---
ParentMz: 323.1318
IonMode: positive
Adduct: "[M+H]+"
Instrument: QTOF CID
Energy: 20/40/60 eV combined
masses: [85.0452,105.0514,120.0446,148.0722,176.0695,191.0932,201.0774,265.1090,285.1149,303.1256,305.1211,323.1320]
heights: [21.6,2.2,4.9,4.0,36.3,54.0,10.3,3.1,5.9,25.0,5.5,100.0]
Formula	C15H16F2N4O2
Smiles	COc1ccccc1-c1nnc(NC(=O)C2CCC(F)(F)C2)[nH]1
